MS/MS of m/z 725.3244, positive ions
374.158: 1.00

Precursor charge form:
[2M+Na]+
Which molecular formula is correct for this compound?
C18H25NO6
Determine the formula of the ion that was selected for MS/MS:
C36H50N2NaO12+
Instrument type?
Bruker timsTOF Pro 2
Collision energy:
20/40/60 eV combined
CCS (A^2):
254.7
